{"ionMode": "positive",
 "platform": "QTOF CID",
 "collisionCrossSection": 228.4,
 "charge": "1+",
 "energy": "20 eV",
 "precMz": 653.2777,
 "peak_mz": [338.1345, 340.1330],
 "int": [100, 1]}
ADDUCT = [2M+Na]+
FORMULA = C16H20F3NO2
PRECURSOR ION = C32H40F6N2NaO4+
